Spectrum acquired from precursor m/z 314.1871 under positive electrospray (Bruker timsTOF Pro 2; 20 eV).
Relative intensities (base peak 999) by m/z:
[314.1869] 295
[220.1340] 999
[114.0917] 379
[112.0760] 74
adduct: [M+H]+
neutral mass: 313.1790
candidate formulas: C13H26F3N3S (-0.4 ppm), C18H23N3O2 (+2.5 ppm), C17H28ClNO2 (-3.3 ppm); 25 CHNOPSFCl formulas within 10 ppm
formula: C18H23N3O2
rdbe: 9
groups: tertiary amine, benzene ring, pyridine, morpholine
smiles: c1ccc(NCc2ccccc2OCCN2CCOCC2)nc1
name: N-({2-[2-(morpholin-4-yl)ethoxy]phenyl}methyl)pyridin-2-amine
